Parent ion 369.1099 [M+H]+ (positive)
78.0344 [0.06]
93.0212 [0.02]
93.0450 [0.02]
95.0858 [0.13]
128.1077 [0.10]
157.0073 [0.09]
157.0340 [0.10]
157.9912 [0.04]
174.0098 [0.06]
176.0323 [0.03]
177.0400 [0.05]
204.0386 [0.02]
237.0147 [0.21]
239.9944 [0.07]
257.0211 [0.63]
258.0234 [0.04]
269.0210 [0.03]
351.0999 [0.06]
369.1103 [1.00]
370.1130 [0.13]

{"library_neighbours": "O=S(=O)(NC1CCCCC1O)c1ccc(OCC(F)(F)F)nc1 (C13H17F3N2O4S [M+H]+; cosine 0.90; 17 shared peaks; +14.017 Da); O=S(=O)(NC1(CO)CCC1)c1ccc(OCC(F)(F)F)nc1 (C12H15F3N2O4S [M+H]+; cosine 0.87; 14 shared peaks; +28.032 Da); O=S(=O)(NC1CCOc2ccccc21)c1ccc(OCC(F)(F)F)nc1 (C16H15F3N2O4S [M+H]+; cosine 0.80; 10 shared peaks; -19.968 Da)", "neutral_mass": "368.1018", "formula": "C14H19F3N2O4S", "precursor_ion": "C14H20F3N2O4S+", "groups": "alcohol, sulfonamide, pyridine, trifluoromethyl", "smiles": "O=S(=O)(NC1CCC(CO)CC1)c1ccc(OCC(F)(F)F)nc1", "instrument": "Bruker timsTOF Pro 2", "collision_energy": "stepped 20/40/60 eV", "ccs": "188.7"}
